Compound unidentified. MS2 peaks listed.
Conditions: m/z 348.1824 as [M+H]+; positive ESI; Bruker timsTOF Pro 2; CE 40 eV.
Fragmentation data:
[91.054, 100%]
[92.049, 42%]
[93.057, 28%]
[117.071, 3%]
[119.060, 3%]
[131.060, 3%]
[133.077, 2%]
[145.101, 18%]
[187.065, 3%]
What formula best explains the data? C20H21N5O. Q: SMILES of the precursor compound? O=C(NC(c1ccccc1)C1CCC1)c1cn(Cc2cccnc2)nn1.
